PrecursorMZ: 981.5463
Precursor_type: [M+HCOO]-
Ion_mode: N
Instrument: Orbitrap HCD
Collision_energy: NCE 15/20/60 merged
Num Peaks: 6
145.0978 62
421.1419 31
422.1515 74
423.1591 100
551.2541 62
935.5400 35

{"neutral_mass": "936.5473", "formula": "C52H72N8O8", "fragments": "935.5400 C52H71N8O8-, 145.0978 C6H13N2O2-", "class": "Phenol ethers", "groups": "amide, tertiary amine, benzene ring", "smiles": "CN(C)CCNC(=O)COc1c2cccc1Cc1cccc(c1OCC(=O)NCCN(C)C)Cc1cccc(c1OCC(=O)NCCN(C)C)Cc1cccc(c1OCC(=O)NCCN(C)C)C2"}
